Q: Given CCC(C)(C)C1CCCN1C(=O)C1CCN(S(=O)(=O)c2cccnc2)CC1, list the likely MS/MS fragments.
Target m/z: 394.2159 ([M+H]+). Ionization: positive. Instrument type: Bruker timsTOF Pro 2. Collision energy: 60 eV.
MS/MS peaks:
69.0700: 66 "C5H9+"
78.0339: 999 "C5H4N+"
80.0493: 51 "C5H6N+"
82.0652: 379 "C5H8N+"
83.0857: 64 "C6H11+"
84.0808: 27 "C5H10N+"
112.0762: 40 "C6H10NO+"
141.9959: 251 "C5H4NO2S+"
142.1592: 48 "C9H20N+"
144.0116: 25 "C5H6NO2S+"
171.0223: 126 "C6H7N2O2S+"
225.0694: 101 "C10H13N2O2S+"
